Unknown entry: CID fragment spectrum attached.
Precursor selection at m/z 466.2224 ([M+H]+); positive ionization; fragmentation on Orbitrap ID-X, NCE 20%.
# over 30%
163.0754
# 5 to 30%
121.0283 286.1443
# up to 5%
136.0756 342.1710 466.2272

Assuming [M+H]+, what neutral mass results? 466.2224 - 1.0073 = 465.2151 Da.
Mass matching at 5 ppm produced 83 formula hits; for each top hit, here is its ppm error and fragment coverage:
C27H31NO6 0.0 ppm, 100%
C18H33FN5O6P -0.3 ppm, 100%
C25H33F2NO3S +0.4 ppm, 100%
C20H31N7O4S -1.5 ppm, 100%
C24H32FNO7 -2.5 ppm, 100%
Result: C27H31NO6 (0.0 ppm, RDBE 13). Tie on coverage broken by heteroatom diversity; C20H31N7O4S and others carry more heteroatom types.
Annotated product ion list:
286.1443 C17H20NO3+, loss of C10H12O3
163.0754 C10H11O2+, loss of C17H21NO4
136.0756 C8H10NO+, loss of C19H22O5
121.0283 C7H5O2+, loss of C20H27NO4
Fragment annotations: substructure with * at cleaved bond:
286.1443 *N(C(=O)c1ccc(OC(C)C)cc1)c1ccc(OC)cc1
163.0754 *C(=O)c1ccc(OC(C)C)cc1
136.0756 *CN(*)c1ccc(OC)cc1
121.0283 *Oc1ccc(OC)cc1
In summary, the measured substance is COc1ccc(OCC(O)CN(C(=O)c2ccc(OC(C)C)cc2)c2ccc(OC)cc2)cc1, of composition C27H31NO6.
